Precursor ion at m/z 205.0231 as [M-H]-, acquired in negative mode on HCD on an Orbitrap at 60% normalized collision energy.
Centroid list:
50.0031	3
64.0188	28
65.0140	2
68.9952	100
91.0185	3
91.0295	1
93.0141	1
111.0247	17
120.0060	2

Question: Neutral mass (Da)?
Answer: 206.0303
Question: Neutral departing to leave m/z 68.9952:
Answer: C6H4N2O2
Question: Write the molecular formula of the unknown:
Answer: C7H5F3N2O2
Question: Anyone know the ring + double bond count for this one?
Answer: 5
Question: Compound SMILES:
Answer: Cc1cc(C(=O)O)nc(C(F)(F)F)n1
